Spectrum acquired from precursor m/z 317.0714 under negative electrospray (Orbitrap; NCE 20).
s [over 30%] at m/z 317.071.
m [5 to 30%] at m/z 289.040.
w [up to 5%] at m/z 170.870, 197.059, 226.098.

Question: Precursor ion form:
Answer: [M-H]-
Question: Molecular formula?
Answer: C14H14N4O3S
Question: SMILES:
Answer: CCOc1ccccc1S(=O)(=O)Nc1cnc2ccnn2c1
